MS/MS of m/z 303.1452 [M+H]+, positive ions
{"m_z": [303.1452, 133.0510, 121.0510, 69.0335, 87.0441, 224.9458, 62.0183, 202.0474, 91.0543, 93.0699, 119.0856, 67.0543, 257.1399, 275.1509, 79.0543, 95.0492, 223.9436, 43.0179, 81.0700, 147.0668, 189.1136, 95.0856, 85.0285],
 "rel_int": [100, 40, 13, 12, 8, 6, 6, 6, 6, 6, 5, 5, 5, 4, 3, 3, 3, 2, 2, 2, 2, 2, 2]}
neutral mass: 302.1379
candidate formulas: C15H18N4O3 (+0.1 ppm), C15H26O2S2 (+1.7 ppm), C9H19N8O2P (+3.5 ppm); 16 CHNOPSFCl formulas within 5 ppm
formula: C15H18N4O3
fragments: 133.0510 C6H5N4+; 121.0510 C5H5N4+; 119.0856 C9H11+; 93.0699 C7H9+; 91.0543 C7H7+; 87.0441 C4H7O2+; 69.0335 C4H5O+; 67.0543 C5H7+
smiles: N#Cc1cncnc1N1CCC(C2CCC(C(=O)O)O2)CC1
instrument: Orbitrap ID-X
collision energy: NCE 20/30/45/60 merged
